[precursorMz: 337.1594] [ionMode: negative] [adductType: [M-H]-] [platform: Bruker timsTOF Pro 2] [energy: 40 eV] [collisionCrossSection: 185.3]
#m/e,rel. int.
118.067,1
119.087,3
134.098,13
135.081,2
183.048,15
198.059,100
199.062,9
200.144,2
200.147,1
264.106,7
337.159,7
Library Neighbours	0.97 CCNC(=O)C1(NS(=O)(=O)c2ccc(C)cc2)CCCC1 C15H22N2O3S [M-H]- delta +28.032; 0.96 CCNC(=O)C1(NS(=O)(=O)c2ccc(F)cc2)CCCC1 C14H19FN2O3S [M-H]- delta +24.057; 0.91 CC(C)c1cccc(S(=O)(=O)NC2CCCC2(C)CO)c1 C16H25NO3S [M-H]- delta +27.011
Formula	C17H26N2O3S
Precursor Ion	C17H25N2O3S-
Fragments	264.106 C14H18NO2S-, 198.059 C9H12NO2S-, 183.048 C9H11O2S-, 119.087 C9H11-
Smiles	CCNC(=O)C1(NS(=O)(=O)c2ccc(C(C)C)cc2)CCCC1
